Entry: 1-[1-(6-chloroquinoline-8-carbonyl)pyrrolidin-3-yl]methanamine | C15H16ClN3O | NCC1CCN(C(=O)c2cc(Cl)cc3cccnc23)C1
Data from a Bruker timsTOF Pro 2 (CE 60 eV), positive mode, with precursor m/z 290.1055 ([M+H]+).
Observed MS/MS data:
# Short (up to 5%)
100.019
# Medium (5 to 30%)
99.023,126.034 [C9H4N+],135.001,154.041,190.006 [C10H5ClNO+]
# Tall (over 30%)
127.042 [C9H5N+],162.011 [C9H5ClN+]
CCS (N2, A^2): 164.0
